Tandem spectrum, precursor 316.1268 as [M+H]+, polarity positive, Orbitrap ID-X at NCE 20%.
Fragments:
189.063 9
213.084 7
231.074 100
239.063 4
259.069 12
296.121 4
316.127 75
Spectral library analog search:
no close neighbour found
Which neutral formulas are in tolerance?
C14H16F3N3O2 (+0.2 ppm), C15H20F2NO2P (-1.4 ppm), C11H23ClFN3O2S (+3.7 ppm), C10H23FN3O3PS (+4.3 ppm); 23 CHNOPSFCl formulas within 5 ppm
Formula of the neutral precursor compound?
C14H16F3N3O2
Index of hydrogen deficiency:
7
Connectivity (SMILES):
N1(c2ncccc2C(F)(F)F)CCOC(C(=O)NC2CC2)C1
